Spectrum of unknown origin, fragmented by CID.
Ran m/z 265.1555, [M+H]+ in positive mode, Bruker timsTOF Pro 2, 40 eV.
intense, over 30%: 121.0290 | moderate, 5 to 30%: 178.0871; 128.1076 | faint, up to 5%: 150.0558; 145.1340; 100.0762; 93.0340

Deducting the [M+H]+ adduct from the precursor gives 265.1555 - 1.0073 = 264.1482 Da.
There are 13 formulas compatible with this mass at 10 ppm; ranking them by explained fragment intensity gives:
C14H20N2O3 +3.1 ppm, 100%
C7H17FN8O2 +9.0 ppm, 20%
C8H21N6O2P +7.1 ppm, 19%
C9H21ClN6O +6.4 ppm, 10%
C7H20N8OS +0.5 ppm, 9%
We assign C14H20N2O3, which fits the MS/MS peaks best (+3.1 ppm; RDBE = 6).
With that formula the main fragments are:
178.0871 C10H12NO2+, loss of morpholine (C4H9NO)
128.1076 C7H14NO+, loss of C7H7NO2
121.0290 C7H5O2+, loss of C7H16N2O
100.0762 C5H10NO+, loss of C9H11NO2; methylene-morpholinium
Verdict: O=C(NCCCN1CCOCC1)c1ccccc1O (formula C14H20N2O3).
